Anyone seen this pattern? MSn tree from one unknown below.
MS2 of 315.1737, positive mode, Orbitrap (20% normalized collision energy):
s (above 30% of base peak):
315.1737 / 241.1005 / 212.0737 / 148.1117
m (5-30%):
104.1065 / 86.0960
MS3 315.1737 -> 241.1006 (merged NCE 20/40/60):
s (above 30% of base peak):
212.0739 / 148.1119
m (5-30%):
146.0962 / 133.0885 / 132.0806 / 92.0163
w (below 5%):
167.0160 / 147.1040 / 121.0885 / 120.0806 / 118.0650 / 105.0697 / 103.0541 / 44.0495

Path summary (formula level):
C15H27N2O3S+ -(C4H10O)-> C11H17N2O2S+
Question: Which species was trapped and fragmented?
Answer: [M+H]+
Question: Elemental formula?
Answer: C15H26N2O3S
Question: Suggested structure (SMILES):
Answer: CC(NCCC(C)(C)O)c1ccc(S(=O)(=O)N(C)C)cc1
